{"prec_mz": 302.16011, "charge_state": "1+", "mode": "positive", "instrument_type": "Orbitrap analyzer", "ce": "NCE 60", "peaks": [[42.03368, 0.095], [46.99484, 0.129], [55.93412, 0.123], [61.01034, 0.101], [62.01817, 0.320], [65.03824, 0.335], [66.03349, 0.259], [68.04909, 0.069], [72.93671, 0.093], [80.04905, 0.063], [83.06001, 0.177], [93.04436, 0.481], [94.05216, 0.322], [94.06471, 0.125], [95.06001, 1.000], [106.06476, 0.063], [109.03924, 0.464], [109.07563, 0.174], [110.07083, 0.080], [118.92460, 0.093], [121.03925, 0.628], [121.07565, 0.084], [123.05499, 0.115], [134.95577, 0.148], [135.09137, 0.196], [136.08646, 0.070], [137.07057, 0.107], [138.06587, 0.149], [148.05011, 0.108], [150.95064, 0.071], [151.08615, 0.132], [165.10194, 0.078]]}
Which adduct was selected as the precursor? [M+H]+
Formula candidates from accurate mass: C10H20ClN9 (-0.6 ppm), C12H23ClF3N3 (-1.4 ppm), C15H27NOS2 (-1.9 ppm), C15H19N5O2 (-3.5 ppm); 13 CHNOPSFCl formulas within 5 ppm
Neutral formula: C15H19N5O2
Main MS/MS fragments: 135.09137 C8H11N2+, 121.03925 C6H5N2O+, 109.03924 C5H5N2O+, 95.06001 C5H7N2+, 94.05216 C5H6N2+, 93.04436 C5H5N2+, 66.03349 C4H4N+, 65.03824 C5H5+
Substructures: amide; pyrazole
Candidate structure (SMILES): Cc1nnccc1C(=O)NCC1(c2cnn(C)c2)CCCO1
